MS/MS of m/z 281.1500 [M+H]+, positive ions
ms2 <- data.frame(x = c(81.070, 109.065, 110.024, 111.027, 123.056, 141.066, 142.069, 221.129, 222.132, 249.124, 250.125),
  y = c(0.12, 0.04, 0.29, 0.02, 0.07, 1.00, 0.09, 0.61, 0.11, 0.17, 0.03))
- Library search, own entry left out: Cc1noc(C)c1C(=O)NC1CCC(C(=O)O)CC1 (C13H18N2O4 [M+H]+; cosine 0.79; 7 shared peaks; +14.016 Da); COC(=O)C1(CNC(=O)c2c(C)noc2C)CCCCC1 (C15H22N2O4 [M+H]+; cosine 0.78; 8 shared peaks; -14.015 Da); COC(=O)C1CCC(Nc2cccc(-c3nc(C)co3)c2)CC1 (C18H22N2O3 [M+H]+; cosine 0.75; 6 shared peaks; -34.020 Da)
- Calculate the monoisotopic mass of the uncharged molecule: 280.1423
- Which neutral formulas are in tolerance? C14H26ClFS (-0.2 ppm), C14H20N2O4 (+1.5 ppm), C7H17F5N6 (-2.7 ppm), C15H16N6 (-3.3 ppm), C14H23ClF2O (+7.8 ppm); 18 CHNOPSFCl formulas within 10 ppm
- Which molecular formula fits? C14H20N2O4
- Assign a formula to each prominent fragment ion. 249.124 C13H17N2O3+, 221.129 C12H17N2O2+, 141.066 C6H9N2O2+, 110.024 C5H4NO2+, 81.070 C6H9+
- Structure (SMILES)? COC(=O)C1(N(C)C(=O)c2ncoc2C)CCCCC1
- Exam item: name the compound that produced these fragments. methyl 1-(N-methyl-5-methyl-1,3-oxazole-4-amido)cyclohexane-1-carboxylate
- MS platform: Bruker timsTOF Pro 2
- CE: 20 eV
- Collision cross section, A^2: 159.0
